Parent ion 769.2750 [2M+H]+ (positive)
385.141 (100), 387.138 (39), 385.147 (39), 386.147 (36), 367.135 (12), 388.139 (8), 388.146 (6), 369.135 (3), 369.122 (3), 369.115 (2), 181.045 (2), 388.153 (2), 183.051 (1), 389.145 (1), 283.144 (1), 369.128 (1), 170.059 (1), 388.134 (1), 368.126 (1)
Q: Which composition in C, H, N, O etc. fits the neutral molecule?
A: C20H21ClN4O2
Q: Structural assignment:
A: O=C(Cc1ccc2cccnc2c1)NC1CC(Cn2cc(Cl)cn2)CC1O
Q: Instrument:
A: Bruker timsTOF Pro 2
Q: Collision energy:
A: 40 eV
